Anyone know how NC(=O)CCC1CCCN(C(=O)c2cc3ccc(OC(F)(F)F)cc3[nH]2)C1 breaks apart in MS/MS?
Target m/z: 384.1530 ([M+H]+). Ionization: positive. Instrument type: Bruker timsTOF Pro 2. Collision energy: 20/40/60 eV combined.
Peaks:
96.0820, 0.10 C6H10N+
140.1077, 0.14 C8H14NO+
157.1345, 0.30 C8H17N2O+
173.0218, 0.34
183.1137, 0.14
200.0324, 0.18 C9H5F3NO+
228.0272, 1.00 C10H5F3NO2+
384.1540, 0.28 C18H21F3N3O3+
